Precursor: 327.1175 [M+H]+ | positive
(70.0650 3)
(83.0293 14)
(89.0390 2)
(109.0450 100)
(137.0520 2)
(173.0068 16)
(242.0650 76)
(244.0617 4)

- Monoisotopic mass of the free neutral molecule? 326.1100
- Which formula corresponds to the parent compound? C15H19FN2O3S
- Enter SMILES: C1(C(=O)NC2CC2)CCCN1S(=O)(=O)c1cc(C)cc(F)c1
- MS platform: Bruker timsTOF Pro 2
- Collision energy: stepped 20/40/60 eV
- Collision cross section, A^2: 172.9
